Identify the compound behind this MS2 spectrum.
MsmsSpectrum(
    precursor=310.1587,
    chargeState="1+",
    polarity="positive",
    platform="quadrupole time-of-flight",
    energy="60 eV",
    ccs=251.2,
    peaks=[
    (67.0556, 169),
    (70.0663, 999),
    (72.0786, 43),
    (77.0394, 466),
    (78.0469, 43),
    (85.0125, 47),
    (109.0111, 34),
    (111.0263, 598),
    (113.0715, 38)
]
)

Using [M+H]+, the arithmetic 310.1587 - 1.0073 gives 309.1514 Da for M.
Note: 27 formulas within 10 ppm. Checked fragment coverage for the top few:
C15H23N3O2S +1.1 ppm, 98%
C8H20FN9OS +6.0 ppm, 98%
C11H19N9S +9.7 ppm, 98%
Fragment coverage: C15H23N3O2S equals C11H19N9S. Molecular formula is C15H23N3O2S (+1.1 ppm, RDBE 6).
Given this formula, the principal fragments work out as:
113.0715 C5H9N2O+, loss of C10H15NOS
111.0263 C6H7S+, loss of C9H17N3O2
109.0111 C6H5S+, loss of C9H19N3O2
85.0125 C4H5S+, loss of C11H19N3O2
70.0663 C4H8N+, loss of C11H16N2O2S; pyrrolinium (proline/pyrrolidine immonium)
67.0556 C5H7+, loss of C10H17N3O2S
Pieces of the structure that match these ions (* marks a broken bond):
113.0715 *C1CCCN1C(N)=O
111.0263 *CCc1cccs1
109.0111 *CCc1cccs1
85.0125 *c1cccs1
The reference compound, CCCN(CCc1cccs1)C(=O)C1CCCN1C(N)=O, has the formula C15H23N3O2S.
